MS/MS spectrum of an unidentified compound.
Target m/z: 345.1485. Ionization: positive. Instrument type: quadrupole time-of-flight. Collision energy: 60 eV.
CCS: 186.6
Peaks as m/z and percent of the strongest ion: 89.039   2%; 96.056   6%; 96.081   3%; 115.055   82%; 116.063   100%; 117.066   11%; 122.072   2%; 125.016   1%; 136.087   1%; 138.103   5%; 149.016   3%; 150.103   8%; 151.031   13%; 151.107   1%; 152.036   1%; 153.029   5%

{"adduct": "[M+H]+", "formula": "C18H21ClN4O", "smiles": "O=C(NCc1nnc2n1CCCCC2)C1(c2cccc(Cl)c2)CC1"}
